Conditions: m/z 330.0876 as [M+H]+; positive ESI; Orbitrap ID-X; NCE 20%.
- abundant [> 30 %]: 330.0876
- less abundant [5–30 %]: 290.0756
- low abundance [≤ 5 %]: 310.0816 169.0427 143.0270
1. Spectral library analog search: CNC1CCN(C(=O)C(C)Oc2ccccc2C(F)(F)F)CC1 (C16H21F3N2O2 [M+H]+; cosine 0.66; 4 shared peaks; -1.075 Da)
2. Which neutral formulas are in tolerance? C11H13ClFN7O2 (0.0 ppm), C13H25Cl2NS2 (-0.7 ppm), C14H14F3N3OS (-2.0 ppm); 38 CHNOPSFCl formulas within 5 ppm
3. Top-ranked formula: C14H14F3N3OS
4. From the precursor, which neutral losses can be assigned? FH (hydrogen fluoride) to 310.0816
5. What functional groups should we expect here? aniline nitrogen, thioether, benzene ring, piperazine, trifluoromethyl
6. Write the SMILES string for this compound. O=C1CSC(N2CCN(c3cccc(C(F)(F)F)c3)CC2)=N1
